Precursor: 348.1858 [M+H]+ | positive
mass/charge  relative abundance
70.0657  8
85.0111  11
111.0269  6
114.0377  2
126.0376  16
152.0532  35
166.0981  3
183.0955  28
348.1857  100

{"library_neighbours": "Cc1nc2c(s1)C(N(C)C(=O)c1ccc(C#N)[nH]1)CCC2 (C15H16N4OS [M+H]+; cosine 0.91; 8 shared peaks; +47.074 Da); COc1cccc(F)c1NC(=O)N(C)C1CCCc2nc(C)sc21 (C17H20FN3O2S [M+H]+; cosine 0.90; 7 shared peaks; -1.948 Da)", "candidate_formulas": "C17H25N5OS (+1.6 ppm), C14H23F2N5O3 (+4.7 ppm), C12H25F4N5S (+5.3 ppm); 36 CHNOPSFCl formulas within 10 ppm", "formula": "C17H25N5OS", "fragments": "183.0955 C9H15N2S+; 152.0532 C8H10NS+; 126.0376 C6H8NS+; 111.0269 C6H7S+; 70.0657 C4H8N+", "smiles": "Cc1nc2c(s1)C(N(C)C(=O)Nc1cn(C)nc1C(C)C)CCC2", "instrument": "Bruker timsTOF Pro 2", "collision_energy": "stepped 20/40/60 eV", "ccs": "189.8"}
